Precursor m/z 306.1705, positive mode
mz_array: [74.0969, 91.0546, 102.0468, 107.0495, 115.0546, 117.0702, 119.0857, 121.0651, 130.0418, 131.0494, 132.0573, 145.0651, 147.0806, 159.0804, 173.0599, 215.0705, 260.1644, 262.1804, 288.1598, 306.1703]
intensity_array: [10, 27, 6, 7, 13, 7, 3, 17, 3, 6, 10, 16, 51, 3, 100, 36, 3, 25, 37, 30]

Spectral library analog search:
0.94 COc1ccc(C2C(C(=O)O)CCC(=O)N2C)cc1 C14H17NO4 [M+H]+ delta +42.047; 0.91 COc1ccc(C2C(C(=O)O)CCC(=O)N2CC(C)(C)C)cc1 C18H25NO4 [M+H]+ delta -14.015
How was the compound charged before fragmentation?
[M+H]+
Determine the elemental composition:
C17H23NO4
Peak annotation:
288.1598 C17H22NO3+, 173.0599 C11H9O2+, 147.0806 C10H11O+
Structure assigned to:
1-butyl-2-(4-methoxyphenyl)-6-oxopiperidine-3-carboxylic acid
Please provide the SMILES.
CCCCN1C(=O)CCC(C(=O)O)C1c1ccc(OC)cc1
Instrument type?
Bruker timsTOF Pro 2
CE:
stepped 20/40/60 eV
Collision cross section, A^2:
175.0
